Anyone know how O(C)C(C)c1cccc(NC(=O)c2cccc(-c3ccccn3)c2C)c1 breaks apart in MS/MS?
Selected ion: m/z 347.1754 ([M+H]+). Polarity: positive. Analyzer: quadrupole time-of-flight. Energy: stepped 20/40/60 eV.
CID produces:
103.0548; 0.02 (C8H7+)
141.0707; 0.02
166.0660; 0.02 (C12H8N+)
167.0736; 0.44 (C12H9N+)
168.0811; 0.26 (C12H10N+)
170.0972; 0.08 (C12H12N+)
196.0768; 0.82 (C13H10NO+)
315.1503; 1.00 (C21H19N2O+)
Ion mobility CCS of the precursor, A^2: 176.5
